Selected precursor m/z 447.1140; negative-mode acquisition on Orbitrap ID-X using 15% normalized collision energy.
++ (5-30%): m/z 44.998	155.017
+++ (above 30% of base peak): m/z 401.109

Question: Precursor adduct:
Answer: [M+HCOO]-
Question: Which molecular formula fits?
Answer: C19H19FN4O3S
Question: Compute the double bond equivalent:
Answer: 12
Question: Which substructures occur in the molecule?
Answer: amide; sulfone; benzene ring; aryl fluoride
Question: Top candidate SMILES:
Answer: c1(F)cccc(Cn2cnc(NC(=O)CCS(=O)(=O)c3ccc(C)cc3)n2)c1
Question: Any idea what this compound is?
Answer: N-{1-[(3-fluorophenyl)methyl]-1H-1,2,4-triazol-3-yl}-3-(4-methylbenzenesulfonyl)propanamide
